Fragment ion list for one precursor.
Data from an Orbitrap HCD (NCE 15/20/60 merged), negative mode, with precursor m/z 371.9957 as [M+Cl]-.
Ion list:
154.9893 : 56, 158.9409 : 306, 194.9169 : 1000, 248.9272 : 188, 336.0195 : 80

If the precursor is [M+Cl]-, then M = 371.9957 - 34.9694 = 337.0263 Da.
Candidates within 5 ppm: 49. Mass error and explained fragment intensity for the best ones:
C10H14Cl2N5O2P +0.2 ppm, 95%
C9H10Cl2FN7O2 +1.8 ppm, 95%
C8H10ClFN7O3P +2.3 ppm, 95%
C15H13ClNO4P -2.3 ppm, 100%
C16H13Cl2NO3 -2.8 ppm, 100%
Tied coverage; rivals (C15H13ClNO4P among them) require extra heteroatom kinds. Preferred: C16H13Cl2NO3, -2.8 ppm, RDBE 10.
Breaking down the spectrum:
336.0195 C16H12Cl2NO3-, loss of hydrogen chloride (ClH)
154.9893 C7H4ClO2-, loss of C9H9Cl2NO
Fragment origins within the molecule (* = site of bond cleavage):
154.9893 *OC(=O)c1cccc(Cl)c1
Verdict: Cc1ccc(Cl)cc1NC(=O)COC(=O)c1cccc(Cl)c1 (formula C16H13Cl2NO3).
